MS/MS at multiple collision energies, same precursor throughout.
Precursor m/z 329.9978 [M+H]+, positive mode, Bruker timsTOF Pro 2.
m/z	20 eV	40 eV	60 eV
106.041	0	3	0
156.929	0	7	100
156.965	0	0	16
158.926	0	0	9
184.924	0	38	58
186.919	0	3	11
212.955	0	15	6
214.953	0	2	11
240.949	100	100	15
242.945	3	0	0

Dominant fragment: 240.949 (C9H6BrO3+) at low energy, 156.929 (C5H2BrO+) at high energy.
1. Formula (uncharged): C12H12BrNO5
2. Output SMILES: c1c(C(=O)NC(C)C(=O)O)cc2c(c1Br)OCCO2
